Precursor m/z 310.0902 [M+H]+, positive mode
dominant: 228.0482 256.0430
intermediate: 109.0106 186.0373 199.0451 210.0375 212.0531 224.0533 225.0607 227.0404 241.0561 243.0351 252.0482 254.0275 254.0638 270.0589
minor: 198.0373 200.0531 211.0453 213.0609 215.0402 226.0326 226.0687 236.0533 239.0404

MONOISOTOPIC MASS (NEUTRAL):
309.0823
Deduce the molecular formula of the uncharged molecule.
C18H15NO2S
Best-matching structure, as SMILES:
C#CCOc1ccc(-c2nc3ccccc3s2)cc1OCC
Instrument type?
Orbitrap ID-X
Energy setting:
60% (normalized)
